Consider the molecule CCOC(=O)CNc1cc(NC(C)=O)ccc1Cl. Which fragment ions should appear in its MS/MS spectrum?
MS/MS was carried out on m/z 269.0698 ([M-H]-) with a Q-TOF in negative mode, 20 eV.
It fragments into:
m/z: 119.061; Int: 2 "C7H7N2-"
m/z: 143.061; Int: 5 "C9H7N2-"
m/z: 155.038; Int: 17 "C7H8ClN2-"
m/z: 161.072; Int: 3 "C9H9N2O-"
m/z: 167.002; Int: 4 "C7H4ClN2O-"
m/z: 179.038; Int: 13 "C9H8ClN2-"
m/z: 181.017; Int: 16 "C8H6ClN2O-"
m/z: 182.025; Int: 12
m/z: 187.052; Int: 4 "C10H7N2O2-"
m/z: 195.033; Int: 5 "C9H8ClN2O-"
m/z: 197.048; Int: 4 "C9H10ClN2O-"
m/z: 223.027; Int: 11 "C10H8ClN2O2-"
m/z: 233.093; Int: 7 "C12H13N2O3-"
m/z: 241.038; Int: 19 "C10H10ClN2O3-"
m/z: 269.070; Int: 100 "C12H14ClN2O3-"
Ion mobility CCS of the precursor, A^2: 161.6
